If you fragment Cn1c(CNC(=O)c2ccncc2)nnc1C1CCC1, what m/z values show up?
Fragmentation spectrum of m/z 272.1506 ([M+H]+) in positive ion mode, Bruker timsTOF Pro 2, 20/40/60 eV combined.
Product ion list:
```text
mz 68.0497 abund 8
mz 78.0340 abund 17 [C5H4N+]
mz 80.0494 abund 2 [C5H6N+]
mz 106.0290 abund 20 [C6H4NO+]
mz 110.0718 abund 28 [C5H8N3+]
mz 122.0719 abund 41 [C6H8N3+]
mz 135.0560 abund 16 [C7H7N2O+]
mz 138.1034 abund 3 [C7H12N3+]
mz 150.1029 abund 11 [C8H12N3+]
mz 244.1197 abund 34 [C12H14N5O+]
mz 272.1510 abund 100 [C14H18N5O+]
```
Ion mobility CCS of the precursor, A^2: 167.7
